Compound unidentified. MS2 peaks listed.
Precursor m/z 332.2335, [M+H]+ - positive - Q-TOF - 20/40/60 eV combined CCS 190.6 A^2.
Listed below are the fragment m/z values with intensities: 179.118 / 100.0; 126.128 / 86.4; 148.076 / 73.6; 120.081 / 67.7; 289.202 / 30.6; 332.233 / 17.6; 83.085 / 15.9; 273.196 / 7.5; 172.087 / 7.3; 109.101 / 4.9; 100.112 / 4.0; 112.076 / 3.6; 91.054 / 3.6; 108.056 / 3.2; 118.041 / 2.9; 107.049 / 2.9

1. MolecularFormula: C19H29N3O2
2. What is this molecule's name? 4-[(2-amino-3-cyclohexyl-N-methylpropanamido)methyl]-N-methylbenzamide
3. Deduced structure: CNC(=O)c1ccc(CN(C)C(=O)C(N)CC2CCCCC2)cc1
